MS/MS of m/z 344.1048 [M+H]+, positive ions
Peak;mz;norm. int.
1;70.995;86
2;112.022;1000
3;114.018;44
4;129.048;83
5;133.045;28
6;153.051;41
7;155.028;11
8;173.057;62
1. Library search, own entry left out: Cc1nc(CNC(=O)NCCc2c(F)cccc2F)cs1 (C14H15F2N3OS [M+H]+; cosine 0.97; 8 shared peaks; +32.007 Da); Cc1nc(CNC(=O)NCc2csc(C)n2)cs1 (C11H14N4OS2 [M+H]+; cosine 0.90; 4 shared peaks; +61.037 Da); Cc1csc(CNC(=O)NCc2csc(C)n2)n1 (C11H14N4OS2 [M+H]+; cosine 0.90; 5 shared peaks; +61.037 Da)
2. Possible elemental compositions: C15H16F3N3OS (+2.6 ppm), C15H19F2N3S2 (-3.9 ppm), C13H18F4NO3P (+4.3 ppm), C18H15F2N3S (+6.0 ppm); 81 CHNOPSFCl formulas within 10 ppm
3. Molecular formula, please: C15H16F3N3OS
4. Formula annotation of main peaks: 173.057 C9H8F3+; 153.051 C9H7F2+; 129.048 C5H9N2S+; 112.022 C5H6NS+
5. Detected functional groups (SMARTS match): urea; benzene ring; thiazole; trifluoromethyl
6. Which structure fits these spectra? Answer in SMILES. Cc1nc(CNC(=O)NC(C)c2ccccc2C(F)(F)F)cs1
7. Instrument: Bruker timsTOF Pro 2
8. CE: 40 eV
9. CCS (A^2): 171.9
